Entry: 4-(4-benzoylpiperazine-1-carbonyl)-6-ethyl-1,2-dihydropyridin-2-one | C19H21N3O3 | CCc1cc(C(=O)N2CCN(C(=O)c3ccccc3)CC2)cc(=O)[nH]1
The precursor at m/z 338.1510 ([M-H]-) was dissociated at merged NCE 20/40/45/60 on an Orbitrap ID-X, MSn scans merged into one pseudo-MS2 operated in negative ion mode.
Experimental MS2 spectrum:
INTENSE, 30-100%: 94.066 122.061 191.083 338.151
MODERATE, 5-30%: 41.998 94.030 107.038 119.050 120.046 146.061 148.077 164.072
